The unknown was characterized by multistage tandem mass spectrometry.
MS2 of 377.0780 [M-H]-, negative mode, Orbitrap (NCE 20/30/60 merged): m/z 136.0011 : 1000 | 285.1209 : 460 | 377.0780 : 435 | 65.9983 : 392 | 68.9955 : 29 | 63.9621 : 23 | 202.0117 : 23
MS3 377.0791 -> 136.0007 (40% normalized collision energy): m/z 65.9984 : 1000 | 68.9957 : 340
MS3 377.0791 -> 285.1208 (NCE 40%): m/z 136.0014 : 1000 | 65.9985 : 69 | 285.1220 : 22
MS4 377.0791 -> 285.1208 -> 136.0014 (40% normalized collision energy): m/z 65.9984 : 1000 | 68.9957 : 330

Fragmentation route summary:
C15H16F3N2O4S- -(C11H15NO3S)-> C4HF3NO-
Which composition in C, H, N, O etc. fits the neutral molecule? C15H17F3N2O4S
Can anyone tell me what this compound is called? N-CYCLOHEPTYL-5-[5-(TRIFLUOROMETHYL)-1,2-OXAZOL-3-YL]FURAN-2-SULFONAMIDE
Resolved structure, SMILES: O=S(=O)(NC1CCCCCC1)c1ccc(-c2cc(C(F)(F)F)on2)o1
